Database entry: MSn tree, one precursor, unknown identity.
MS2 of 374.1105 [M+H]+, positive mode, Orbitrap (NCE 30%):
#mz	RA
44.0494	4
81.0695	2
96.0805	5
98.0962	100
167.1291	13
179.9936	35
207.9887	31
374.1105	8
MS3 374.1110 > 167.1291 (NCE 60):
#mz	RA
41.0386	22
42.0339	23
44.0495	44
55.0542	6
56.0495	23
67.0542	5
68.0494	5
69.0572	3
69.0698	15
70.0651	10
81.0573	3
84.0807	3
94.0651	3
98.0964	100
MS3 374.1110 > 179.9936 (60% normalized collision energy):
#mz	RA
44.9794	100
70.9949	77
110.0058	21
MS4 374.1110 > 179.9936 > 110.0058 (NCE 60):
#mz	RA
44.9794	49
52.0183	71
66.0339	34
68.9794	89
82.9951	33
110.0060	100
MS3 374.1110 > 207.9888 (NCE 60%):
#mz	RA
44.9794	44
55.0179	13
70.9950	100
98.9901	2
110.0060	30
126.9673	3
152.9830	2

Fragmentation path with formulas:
C17H20N5OS2+ -(C9H5NOS2)-> C8H15N4+
C17H20N5OS2+ -(C9H14N4O)-> C8H6NS2+ -(C3H2S)-> C5H4NS+
C17H20N5OS2+ -(C8H14N4)-> C9H6NOS2+
formula	C17H19N5OS2
smiles	O=C(Cc1csc(-c2cccs2)n1)N1CCC(Cn2ccnn2)CC1
